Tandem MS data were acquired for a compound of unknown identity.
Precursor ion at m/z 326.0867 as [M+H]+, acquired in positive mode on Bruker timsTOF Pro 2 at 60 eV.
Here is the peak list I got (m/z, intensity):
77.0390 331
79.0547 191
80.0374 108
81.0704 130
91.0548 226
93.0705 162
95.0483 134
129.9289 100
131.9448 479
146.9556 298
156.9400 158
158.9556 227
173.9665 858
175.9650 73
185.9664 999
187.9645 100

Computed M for [M+H]+: 326.0867 - 1.0073 = 325.0794
Elemental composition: C14H20BrN3O, +1.4 ppm, RDBE 6.
Main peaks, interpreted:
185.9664 C5H5BrN3+, loss of C9H16O
173.9665 C4H5BrN3+, loss of C10H16O
158.9556 C4H4BrN2+, loss of C10H17NO
93.0705 C7H9+, loss of C7H12BrN3O
91.0548 C7H7+, loss of C7H14BrN3O
79.0547 C6H7+, loss of C8H14BrN3O
77.0390 C6H5+, loss of C8H16BrN3O
Bond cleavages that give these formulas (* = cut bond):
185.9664 *CN(*)c1ncncc1Br
173.9665 *N(*)c1ncncc1Br
158.9556 *c1ncncc1Br
79.0547 *C1CCCCC1*
So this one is 2-[1-(5-bromopyrimidin-4-yl)pyrrolidin-2-yl]cyclohexan-1-ol, C14H20BrN3O, with SMILES OC1CCCCC1C1CCCN1c1ncncc1Br.
